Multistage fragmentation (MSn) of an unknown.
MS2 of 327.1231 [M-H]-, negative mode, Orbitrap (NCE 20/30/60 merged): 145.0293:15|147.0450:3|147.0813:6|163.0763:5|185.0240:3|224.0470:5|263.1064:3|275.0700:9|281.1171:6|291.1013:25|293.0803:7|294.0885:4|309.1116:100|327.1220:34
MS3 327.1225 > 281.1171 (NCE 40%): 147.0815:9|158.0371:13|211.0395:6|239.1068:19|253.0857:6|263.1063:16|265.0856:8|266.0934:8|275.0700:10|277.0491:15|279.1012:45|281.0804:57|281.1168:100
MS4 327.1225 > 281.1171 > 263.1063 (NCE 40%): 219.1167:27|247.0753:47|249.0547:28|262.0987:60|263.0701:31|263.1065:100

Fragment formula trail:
C19H19O5- -(CH2O2)-> C18H17O3- -(H2O)-> C18H15O2-
Q: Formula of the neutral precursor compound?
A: C19H20O5
Q: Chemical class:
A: Tetralins
Q: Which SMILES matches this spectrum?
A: CC1CC(=O)C2=C(CCC3(O)C2C(=O)c2cccc(O)c2C3O)C1
Q: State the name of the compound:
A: Panglimycin C
